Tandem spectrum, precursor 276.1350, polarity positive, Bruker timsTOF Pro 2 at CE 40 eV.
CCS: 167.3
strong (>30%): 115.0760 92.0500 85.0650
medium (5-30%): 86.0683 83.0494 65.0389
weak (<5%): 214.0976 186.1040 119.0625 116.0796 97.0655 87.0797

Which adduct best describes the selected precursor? [M+H]+
Q: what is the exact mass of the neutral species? 275.1270
Formula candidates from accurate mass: C14H17N3O3 (+2.7 ppm), C12H22NO4P (-3.3 ppm), C9H18ClN7O (+5.8 ppm), C11H21N3O3S (-9.6 ppm); 17 CHNOPSFCl formulas within 10 ppm
Assigned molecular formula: C14H17N3O3
Which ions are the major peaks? 115.0760 C6H11O2+; 92.0500 C6H6N+; 85.0650 C5H9O+
How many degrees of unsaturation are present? 8
What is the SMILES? COC1(c2nc(-c3cccc(C)n3)no2)CCOCC1
What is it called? 2-[5-(4-methoxyoxan-4-yl)-1,2,4-oxadiazol-3-yl]-6-methylpyridine
